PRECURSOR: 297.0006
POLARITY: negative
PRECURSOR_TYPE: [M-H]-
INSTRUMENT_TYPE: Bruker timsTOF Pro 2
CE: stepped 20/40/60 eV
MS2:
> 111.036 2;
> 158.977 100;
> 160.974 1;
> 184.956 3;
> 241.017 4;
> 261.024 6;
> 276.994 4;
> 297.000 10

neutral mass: 298.0076
precursor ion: C13H8Cl2FN2O-
fragments: 276.994 C13H7Cl2N2O-; 261.024 C13H7ClFN2O-; 241.017 C13H6ClN2O-; 184.956 C8H3Cl2O-; 158.977 C7H5Cl2-
neutral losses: FH (hydrogen fluoride) to 276.994; ClH (hydrogen chloride) to 261.024
formula: C13H9Cl2FN2O
rdbe: 9
groups: amide, benzene ring, pyridine, aryl fluoride, aryl chloride
smiles: O=C(Cc1ccc(Cl)cc1Cl)Nc1ccncc1F
